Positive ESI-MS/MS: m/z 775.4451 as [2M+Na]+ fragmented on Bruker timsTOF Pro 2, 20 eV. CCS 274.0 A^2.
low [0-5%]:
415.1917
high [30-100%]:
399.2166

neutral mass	376.2275
formula	C20H29FN4O2
